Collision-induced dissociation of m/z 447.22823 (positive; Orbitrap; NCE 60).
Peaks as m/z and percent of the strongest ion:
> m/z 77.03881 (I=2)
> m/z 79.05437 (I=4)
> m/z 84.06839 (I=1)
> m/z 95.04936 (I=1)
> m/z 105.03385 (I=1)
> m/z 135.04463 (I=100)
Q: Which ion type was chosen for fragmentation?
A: [M+H]+
Q: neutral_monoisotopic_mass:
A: 446.2206
Q: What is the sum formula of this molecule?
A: C27H30N2O4
Q: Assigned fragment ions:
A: 135.04463 C8H7O2+, 79.05437 C6H7+
Q: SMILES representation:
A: OC(COc1ccc(-c2ccccc2)cc1)CN1CCN(Cc2ccc3c(c2)OCO3)CC1
Q: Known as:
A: 1-[4-(1,3-benzodioxol-5-ylmethyl)piperazin-1-yl]-3-(biphenyl-4-yloxy)propan-2-ol
